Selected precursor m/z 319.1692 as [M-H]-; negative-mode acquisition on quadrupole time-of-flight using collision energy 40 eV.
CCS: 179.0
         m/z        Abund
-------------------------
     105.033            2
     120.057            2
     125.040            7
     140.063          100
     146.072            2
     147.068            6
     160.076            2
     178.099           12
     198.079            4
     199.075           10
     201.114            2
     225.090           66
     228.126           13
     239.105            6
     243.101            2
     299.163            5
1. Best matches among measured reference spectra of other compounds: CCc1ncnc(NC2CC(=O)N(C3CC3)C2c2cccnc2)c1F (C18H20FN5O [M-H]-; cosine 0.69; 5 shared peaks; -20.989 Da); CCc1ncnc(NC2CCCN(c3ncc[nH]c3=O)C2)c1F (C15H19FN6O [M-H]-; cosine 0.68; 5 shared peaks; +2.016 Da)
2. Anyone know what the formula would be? C15H21FN6O
3. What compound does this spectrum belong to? 4-ethyl-5-fluoro-6-{2-[3-(methoxymethyl)-1H-1,2,4-triazol-5-yl]piperidin-1-yl}pyrimidine
4. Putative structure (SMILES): CCc1ncnc(N2CCCCC2c2nc(COC)n[nH]2)c1F
